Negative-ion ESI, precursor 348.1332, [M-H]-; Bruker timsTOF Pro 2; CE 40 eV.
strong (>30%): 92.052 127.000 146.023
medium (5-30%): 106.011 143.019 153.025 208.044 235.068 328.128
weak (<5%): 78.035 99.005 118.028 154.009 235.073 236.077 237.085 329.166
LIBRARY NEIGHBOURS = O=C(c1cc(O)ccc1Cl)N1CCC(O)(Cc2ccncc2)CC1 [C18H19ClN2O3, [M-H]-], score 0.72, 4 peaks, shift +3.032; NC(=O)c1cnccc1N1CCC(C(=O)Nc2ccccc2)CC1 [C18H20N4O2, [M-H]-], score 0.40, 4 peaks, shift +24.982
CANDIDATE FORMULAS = C18H18F3N3O (+0.8 ppm), C15H27NO4S2 (+6.7 ppm), C13H24F4NO3P (-7.2 ppm), C14H23NO9 (+9.2 ppm); 63 CHNOPSFCl formulas within 10 ppm
FORMULA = C18H18F3N3O
PRECURSOR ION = C18H17F3N3O-
FRAGMENTS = 328.128 C18H16F2N3O-, 235.068 C12H9F2N2O-, 146.023 C6H3F3N-
SMILES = Fc1cc(F)c(F)cc1NC(=O)C1CCCCN1Cc1cccnc1
